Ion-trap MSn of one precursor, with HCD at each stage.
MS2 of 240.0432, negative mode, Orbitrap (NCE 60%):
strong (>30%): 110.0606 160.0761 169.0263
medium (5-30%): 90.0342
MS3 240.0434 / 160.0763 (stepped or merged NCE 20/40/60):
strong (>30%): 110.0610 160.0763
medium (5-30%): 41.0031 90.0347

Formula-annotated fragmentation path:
C11H11ClNO3-, minus CHClO2 gives C10H10NO-
How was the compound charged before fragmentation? [M-H]-
Write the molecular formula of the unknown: C11H12ClNO3
Please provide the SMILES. CC(C)C(=O)Nc1ccc(Cl)c(C(=O)O)c1
